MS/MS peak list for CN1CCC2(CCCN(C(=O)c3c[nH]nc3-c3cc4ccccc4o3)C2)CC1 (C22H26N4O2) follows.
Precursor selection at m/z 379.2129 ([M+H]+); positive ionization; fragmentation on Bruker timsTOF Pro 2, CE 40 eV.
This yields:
abundant, above 30% of base peak: [211.0510,379.2142]
less abundant, 5-30%: [138.1288,169.1707,152.1442]
low abundance, below 5%: [195.1499,110.0970]
Collision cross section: 192.0
